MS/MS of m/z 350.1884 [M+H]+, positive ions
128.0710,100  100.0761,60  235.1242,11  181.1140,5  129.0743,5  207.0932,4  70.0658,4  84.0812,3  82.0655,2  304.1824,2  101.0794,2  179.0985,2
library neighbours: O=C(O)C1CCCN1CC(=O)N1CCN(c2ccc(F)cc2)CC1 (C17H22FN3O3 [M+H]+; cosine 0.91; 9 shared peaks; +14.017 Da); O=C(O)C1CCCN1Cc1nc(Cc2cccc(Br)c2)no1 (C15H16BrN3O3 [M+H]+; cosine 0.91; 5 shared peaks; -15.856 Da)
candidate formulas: C20H28ClNO2 (+0.8 ppm), C11H24FN9OS (+0.8 ppm), C18H24FN3O3 (+2.7 ppm), C14H23N9S (+4.0 ppm), C26H23N (-5.5 ppm); 39 CHNOPSFCl formulas within 10 ppm
formula: C18H24FN3O3
smiles: N1(C(=O)CCN2CCCC2C(=O)O)CCN(c2ccc(F)cc2)CC1
name: (2R)-1-{3-[4-(4-fluorophenyl)piperazin-1-yl]-3-oxopropyl}pyrrolidine-2-carboxylic acid
instrument: Bruker timsTOF Pro 2
collision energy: 40 eV
ccs: 182.8
